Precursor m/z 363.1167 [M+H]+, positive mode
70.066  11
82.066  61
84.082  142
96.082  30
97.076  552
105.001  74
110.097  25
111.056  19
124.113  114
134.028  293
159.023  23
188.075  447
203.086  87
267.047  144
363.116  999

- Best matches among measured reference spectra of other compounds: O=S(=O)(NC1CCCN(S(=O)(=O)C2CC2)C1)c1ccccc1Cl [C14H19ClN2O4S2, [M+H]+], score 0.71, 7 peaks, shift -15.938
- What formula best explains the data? C13H22N4O4S2
- Structural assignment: Cc1cnn(C)c1S(=O)(=O)NC1CCCN(S(=O)(=O)C2CC2)C1
- Which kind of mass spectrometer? Bruker timsTOF Pro 2
- Energy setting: stepped 20/40/60 eV
- CCS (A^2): 172.1
